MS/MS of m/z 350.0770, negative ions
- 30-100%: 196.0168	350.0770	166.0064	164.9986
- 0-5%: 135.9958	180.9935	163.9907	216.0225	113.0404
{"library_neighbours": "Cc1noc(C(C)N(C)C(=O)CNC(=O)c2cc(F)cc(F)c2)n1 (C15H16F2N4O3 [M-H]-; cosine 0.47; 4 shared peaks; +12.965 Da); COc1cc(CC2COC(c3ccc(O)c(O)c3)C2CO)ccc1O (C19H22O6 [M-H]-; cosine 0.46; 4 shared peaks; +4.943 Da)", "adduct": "[M-H]-", "formula": "C15H17ClF3NO3", "fragments": "196.0168 C9H7ClNO2-, 166.0064 C8H5ClNO-, 135.9958 C7H3ClN-", "groups": "amide; methoxy; benzene ring; trifluoromethyl; aryl chloride", "smiles": "COCc1cc(Cl)ccc1NC(=O)C1(C(F)(F)F)CCOCC1", "instrument": "Orbitrap ID-X, MSn scans merged into one pseudo-MS2", "collision_energy": "NCE 20/40/45/60 merged"}
